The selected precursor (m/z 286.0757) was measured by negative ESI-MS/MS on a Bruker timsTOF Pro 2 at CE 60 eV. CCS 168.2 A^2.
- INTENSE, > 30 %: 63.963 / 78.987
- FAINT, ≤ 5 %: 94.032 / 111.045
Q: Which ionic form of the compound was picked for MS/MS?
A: [M-H]-
Q: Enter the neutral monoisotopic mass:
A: 287.0827
Q: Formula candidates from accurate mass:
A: C12H17NO5S (+0.8 ppm), C10H14ClF4N3 (+6.1 ppm), C10H11F6N3 (-9.5 ppm); 36 CHNOPSFCl formulas within 10 ppm
Q: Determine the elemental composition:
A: C12H17NO5S
Q: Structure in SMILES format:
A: COCc1ccc(C(=O)NC2(C)CCS(=O)(=O)C2)o1
